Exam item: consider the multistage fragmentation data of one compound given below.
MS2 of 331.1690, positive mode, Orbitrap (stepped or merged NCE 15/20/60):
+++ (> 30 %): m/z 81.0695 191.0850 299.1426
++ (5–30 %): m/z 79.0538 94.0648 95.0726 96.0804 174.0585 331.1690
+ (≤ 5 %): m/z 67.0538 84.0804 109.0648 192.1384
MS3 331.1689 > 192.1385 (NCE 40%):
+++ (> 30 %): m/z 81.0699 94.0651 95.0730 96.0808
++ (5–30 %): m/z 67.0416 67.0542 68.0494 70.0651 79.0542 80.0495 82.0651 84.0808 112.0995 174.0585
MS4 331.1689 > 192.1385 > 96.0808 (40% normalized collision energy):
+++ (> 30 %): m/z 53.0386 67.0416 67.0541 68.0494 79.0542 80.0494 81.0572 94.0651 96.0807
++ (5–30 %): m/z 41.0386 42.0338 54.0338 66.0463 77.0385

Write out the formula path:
C15H27N2O4S+ -(C3H9NO3S)-> C12H18NO+ -(C6H8O)-> C6H10N+
1. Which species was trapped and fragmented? [M+H]+
2. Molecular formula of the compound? C15H26N2O4S
3. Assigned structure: COC1(CNC(=O)C2CC=CCC2)CCN(S(C)(=O)=O)CC1
